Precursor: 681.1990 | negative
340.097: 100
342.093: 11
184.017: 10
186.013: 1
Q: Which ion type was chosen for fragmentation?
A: [2M-H]-
Q: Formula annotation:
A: C16H20ClNO5
Q: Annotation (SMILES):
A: C(CNC(=O)c1ccc(Cl)c(OC)c1)(C(=O)O)C1CCOCC1
Q: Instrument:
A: Bruker timsTOF Pro 2
Q: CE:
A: 40 eV
Q: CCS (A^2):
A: 251.5
